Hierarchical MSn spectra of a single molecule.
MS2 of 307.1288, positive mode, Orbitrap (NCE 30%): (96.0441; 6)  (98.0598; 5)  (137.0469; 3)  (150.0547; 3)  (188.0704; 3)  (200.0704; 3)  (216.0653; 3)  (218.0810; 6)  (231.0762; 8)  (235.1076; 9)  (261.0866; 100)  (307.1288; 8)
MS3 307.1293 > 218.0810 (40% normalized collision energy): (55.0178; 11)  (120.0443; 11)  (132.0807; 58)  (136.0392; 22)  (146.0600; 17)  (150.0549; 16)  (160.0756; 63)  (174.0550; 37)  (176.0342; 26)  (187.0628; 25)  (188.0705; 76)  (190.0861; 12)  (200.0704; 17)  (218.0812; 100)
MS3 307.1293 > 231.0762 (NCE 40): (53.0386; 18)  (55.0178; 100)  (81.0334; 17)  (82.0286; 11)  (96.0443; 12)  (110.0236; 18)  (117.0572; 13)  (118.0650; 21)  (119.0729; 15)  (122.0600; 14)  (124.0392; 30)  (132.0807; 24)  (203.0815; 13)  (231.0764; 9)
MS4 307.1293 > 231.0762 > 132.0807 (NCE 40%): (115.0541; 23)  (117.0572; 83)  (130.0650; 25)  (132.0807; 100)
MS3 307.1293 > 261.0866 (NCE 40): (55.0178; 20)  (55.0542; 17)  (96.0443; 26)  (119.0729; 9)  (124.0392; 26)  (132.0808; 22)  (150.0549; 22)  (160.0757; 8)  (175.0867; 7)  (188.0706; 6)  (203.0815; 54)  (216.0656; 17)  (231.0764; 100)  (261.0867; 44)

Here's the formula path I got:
C15H19N2O5+ -(C3H7NO2)-> C12H12NO3+
C15H19N2O5+ -(C3H8O2)-> C12H11N2O3+ -(C3HNO3)-> C9H10N+
C15H19N2O5+ -(C2H6O)-> C13H13N2O4+
Q: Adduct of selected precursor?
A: [M+H]+
Q: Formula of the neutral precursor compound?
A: C15H18N2O5
Q: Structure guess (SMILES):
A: CCOC(=O)NCC1CC(=O)N(c2ccc3c(c2)OCO3)C1
